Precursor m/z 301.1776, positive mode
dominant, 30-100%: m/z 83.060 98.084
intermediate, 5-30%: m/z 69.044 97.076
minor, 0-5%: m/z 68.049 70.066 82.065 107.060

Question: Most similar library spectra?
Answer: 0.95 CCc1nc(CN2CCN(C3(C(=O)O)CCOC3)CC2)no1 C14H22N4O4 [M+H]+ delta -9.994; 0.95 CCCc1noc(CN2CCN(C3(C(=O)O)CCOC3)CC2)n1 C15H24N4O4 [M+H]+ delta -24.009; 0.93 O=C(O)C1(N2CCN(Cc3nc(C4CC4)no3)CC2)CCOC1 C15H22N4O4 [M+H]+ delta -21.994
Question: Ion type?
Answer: [M+H]+
Question: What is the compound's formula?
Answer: C15H20N6O
Question: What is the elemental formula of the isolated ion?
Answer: C15H21N6O+
Question: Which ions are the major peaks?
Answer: 107.060 C6H7N2+; 98.084 C5H10N2+; 97.076 C5H9N2+; 83.060 C4H7N2+; 69.044 C3H5N2+
Question: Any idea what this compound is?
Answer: 4-[3-(1H-imidazol-2-yl)-4-methylpiperazine-1-carbonyl]-2,6-dimethylpyrimidine
Question: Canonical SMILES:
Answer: Cc1cc(C(=O)N2CCN(C)C(c3ncc[nH]3)C2)nc(C)n1
Question: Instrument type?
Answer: Bruker timsTOF Pro 2
Question: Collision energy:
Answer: 60 eV
Question: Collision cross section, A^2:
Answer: 169.0
